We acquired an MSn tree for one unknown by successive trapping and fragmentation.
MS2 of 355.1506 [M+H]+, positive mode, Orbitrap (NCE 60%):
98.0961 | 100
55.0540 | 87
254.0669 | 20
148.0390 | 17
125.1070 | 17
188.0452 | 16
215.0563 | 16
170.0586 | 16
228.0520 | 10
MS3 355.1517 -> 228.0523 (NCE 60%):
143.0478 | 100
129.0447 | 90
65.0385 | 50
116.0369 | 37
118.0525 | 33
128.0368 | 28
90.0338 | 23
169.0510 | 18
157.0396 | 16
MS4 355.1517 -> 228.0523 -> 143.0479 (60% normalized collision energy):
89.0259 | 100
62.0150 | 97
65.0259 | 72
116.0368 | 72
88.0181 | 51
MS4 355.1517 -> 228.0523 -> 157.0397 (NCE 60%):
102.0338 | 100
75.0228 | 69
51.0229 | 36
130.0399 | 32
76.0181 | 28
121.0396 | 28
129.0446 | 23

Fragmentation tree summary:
C17H19N6O3+ -(C7H13NO)-> C10H6N5O2+
Formula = C17H18N6O3
Name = N-(1,3-benzodioxol-5-yl)-6-(3-methylpiperidin-1-yl)[1,2,5]oxadiazolo[3,4-b]pyrazin-5-amine
Smiles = CC1CCCN(c2nc3nonc3nc2Nc2ccc3c(c2)OCO3)C1
